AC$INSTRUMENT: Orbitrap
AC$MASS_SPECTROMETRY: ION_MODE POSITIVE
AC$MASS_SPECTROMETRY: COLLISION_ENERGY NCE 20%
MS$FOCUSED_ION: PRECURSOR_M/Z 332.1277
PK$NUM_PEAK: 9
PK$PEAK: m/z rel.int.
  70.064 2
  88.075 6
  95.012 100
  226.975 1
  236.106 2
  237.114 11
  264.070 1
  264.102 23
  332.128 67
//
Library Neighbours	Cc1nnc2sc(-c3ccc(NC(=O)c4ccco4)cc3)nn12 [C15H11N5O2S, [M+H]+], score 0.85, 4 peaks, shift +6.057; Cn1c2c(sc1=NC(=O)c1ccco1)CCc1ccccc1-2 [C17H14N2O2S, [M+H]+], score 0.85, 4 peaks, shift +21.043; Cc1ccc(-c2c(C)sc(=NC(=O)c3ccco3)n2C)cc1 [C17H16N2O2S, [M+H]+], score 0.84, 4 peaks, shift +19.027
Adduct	[M+H-H2O]+
Candidate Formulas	C21H19NO4 (-1.2 ppm), C13H21ClFN5O3 (-2.0 ppm), C14H21F6NS (+3.1 ppm), C14H24FN3O2S2 (+4.6 ppm); 35 CHNOPSFCl formulas within 5 ppm
Formula	C21H19NO4
Fragments	264.102 C17H14NO2+, 237.114 C16H15NO+, 95.012 C5H3O2+
Smiles	Cc1ccc(C(=O)C(C)Oc2cccc(NC(=O)c3ccco3)c2)cc1
